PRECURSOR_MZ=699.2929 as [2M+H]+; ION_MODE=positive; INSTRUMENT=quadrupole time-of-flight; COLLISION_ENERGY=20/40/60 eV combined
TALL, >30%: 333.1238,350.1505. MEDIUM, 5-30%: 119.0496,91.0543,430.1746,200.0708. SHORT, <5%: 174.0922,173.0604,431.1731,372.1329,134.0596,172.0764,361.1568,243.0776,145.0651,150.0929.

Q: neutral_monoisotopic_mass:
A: 349.1426
Q: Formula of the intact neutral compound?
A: C20H19N3O3
Q: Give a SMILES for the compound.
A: C(c1ccccc1)N(Cc1cccc(C(N)=O)c1)C(=O)c1ocnc1C
